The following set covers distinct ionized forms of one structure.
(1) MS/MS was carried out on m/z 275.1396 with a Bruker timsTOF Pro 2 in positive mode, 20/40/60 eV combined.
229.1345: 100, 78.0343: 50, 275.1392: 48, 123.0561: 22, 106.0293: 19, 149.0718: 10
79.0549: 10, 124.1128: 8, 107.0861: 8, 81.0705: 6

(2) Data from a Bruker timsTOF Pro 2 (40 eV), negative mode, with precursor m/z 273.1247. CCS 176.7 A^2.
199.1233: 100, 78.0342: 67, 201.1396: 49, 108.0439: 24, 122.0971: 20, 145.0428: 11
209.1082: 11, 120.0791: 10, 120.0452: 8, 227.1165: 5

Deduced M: 274.1323 from 275.1396 as [M+H]+; 274.1320 from 273.1247 as [M-H]-.
Composition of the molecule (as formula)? C15H18N2O3. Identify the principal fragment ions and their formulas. from the [M+H]+ precursor, 229.1345 C14H17N2O+, 149.0718 C8H9N2O+, 123.0561 C6H7N2O+, 106.0293 C6H4NO+, 78.0343 C5H4N+. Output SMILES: O=C(O)C1CC2CCCCC2N1C(=O)c1ccccn1.
